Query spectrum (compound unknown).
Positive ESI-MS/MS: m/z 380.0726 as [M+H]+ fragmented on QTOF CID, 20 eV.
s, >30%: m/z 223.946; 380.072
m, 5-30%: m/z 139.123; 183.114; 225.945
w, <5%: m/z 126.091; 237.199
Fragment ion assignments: 223.946 C7H3BrN3O+; 183.114 C9H15N2O2+; 139.123 C8H15N2+. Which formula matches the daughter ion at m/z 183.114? C9H15N2O2+. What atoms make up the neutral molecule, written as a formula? C15H18BrN5O2. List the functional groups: amide, piperidine, pyrazole, pyrimidine, aryl bromide. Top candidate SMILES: CNC(=O)CC1CCN(C(=O)c2cnn3cc(Br)cnc23)CC1.
